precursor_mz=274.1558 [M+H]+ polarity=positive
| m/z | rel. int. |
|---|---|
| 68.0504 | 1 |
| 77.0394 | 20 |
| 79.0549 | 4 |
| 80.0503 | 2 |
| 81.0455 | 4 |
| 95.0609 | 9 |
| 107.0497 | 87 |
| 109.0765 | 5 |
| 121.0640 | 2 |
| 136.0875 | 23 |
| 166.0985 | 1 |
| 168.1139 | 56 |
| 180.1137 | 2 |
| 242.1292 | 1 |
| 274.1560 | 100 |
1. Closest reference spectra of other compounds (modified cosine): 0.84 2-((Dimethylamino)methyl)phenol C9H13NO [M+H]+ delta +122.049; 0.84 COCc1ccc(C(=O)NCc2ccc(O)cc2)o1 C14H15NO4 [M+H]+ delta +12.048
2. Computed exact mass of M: 273.1477
3. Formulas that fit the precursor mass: C15H19N3O2 (+2.9 ppm), C12H23ClF3N (+5.2 ppm), C9H21F2N3O4 (-5.5 ppm), C12H23N3O2S (-9.4 ppm); 13 CHNOPSFCl formulas within 10 ppm
4. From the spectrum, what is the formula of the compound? C15H19N3O2
5. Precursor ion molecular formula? C15H20N3O2+
6. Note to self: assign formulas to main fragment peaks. 168.1139 C8H14N3O+; 136.0875 C7H10N3+; 107.0497 C7H7O+; 95.0609 C5H7N2+; 77.0394 C6H5+
7. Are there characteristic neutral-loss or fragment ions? 107.0497 = hydroxybenzyl; 77.0394 = phenyl
8. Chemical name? 4-({[2-(methoxymethyl)-6-methylpyrimidin-4-yl](methyl)amino}methyl)phenol
9. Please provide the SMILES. c1(C)cc(N(C)Cc2ccc(O)cc2)nc(COC)n1
10. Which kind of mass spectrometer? Bruker timsTOF Pro 2
11. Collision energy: 20/40/60 eV combined
12. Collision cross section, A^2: 168.7
